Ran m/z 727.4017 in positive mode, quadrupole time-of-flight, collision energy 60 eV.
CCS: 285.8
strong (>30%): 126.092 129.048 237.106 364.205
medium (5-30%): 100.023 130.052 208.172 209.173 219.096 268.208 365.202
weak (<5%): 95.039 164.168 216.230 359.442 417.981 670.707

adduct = [2M+H]+
neutral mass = 363.1980
formula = C19H29N3O2S
fragments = 237.106 C12H17N2OS+; 129.048 C5H9N2S+; 126.092 C7H12NO+
smiles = CN(Cc1cscn1)C(=O)C1CCC(NC(=O)CC2CCCC2)CC1
